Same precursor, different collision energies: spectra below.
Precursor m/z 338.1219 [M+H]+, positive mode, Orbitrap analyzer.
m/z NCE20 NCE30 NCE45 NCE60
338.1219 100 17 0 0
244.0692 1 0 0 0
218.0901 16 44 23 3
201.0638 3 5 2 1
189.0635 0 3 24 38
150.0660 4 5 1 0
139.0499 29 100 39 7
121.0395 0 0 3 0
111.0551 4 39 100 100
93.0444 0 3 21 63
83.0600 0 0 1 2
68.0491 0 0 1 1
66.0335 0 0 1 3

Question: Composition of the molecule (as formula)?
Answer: C15H14F3N5O
Question: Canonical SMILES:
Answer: Nc1cccnc1C(=O)N1CCC(c2nccc(C(F)(F)F)n2)C1
